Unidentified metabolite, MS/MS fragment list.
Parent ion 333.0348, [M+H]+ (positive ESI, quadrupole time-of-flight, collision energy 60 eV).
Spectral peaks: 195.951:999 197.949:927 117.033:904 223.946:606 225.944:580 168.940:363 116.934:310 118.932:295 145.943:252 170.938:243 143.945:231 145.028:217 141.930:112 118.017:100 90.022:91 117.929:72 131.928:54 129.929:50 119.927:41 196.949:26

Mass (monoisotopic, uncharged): 332.0273
Precursor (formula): C14H14BrN4O+
Fragment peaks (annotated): 223.946 C7H3BrN3O+; 195.951 C6H3BrN3+; 117.033 C8H5O+
m/z 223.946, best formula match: C7H3BrN3O+
m/z 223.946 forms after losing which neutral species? C7H11N
What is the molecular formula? C14H13BrN4O
rdbe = 10
List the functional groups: amide; pyrazole; pyrimidine; aryl bromide; alkyne
Structure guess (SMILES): C#CCN(CC1CC1)C(=O)c1cnn2cc(Br)cnc12
Name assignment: 6-bromo-N-(cyclopropylmethyl)-N-(prop-2-yn-1-yl)pyrazolo[1,5-a]pyrimidine-3-carboxamide
